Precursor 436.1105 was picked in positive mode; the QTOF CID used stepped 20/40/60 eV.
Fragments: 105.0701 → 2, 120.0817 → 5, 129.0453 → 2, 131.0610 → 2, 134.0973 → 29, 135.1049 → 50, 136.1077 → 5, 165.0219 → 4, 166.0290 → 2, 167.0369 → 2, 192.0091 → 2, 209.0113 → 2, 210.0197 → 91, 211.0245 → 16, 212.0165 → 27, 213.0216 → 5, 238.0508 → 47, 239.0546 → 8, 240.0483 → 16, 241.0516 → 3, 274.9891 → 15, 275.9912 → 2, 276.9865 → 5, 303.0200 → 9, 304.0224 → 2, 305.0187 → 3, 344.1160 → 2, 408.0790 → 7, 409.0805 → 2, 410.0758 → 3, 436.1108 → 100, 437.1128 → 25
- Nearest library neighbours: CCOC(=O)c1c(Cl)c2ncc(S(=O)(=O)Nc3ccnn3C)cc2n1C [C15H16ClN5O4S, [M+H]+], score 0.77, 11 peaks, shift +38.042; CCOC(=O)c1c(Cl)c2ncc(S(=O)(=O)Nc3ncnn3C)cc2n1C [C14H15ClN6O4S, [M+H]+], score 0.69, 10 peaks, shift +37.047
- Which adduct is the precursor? [M+H]+
- Which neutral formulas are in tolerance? C17H29Cl2F2NOS2 (-0.8 ppm), C20H22ClN3O4S (+2.9 ppm), C19H22N3O5PS (+3.3 ppm), C12H23F2N5O6S2 (-5.9 ppm), C24H22NO3PS (-5.9 ppm); 258 CHNOPSFCl formulas within 10 ppm
- Which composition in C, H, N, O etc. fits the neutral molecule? C20H22ClN3O4S
- Annotated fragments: 408.0790 C18H19ClN3O4S+, 303.0200 C11H12ClN2O4S+, 274.9891 C9H8ClN2O4S+, 135.1049 C9H13N+, 134.0973 C9H12N+, 120.0817 C8H10N+
- Deduced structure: CCOC(=O)c1c(Cl)c2ncc(S(=O)(=O)N(C)c3cc(C)cc(C)c3)cc2n1C
